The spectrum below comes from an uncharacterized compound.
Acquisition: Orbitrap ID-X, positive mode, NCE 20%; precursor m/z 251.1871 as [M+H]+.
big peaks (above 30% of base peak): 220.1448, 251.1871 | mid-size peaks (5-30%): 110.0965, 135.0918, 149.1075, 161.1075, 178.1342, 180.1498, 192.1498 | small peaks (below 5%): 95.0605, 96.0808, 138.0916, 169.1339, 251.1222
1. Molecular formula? C13H22N4O
2. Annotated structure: CC(=O)NCC1CCCN(C)C1c1cnn(C)c1
